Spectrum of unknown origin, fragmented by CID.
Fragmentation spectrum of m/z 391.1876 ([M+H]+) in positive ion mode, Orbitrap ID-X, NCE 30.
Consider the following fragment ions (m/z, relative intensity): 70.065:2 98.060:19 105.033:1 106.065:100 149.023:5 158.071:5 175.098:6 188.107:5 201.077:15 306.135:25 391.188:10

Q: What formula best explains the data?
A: C21H22N6O2
Q: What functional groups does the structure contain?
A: lactam, urea, benzene ring, pyridine, imidazole
Q: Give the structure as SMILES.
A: O=C(NCc1ccc(-n2ccnc2)nc1)Nc1ccc(CN2CCCC2=O)cc1
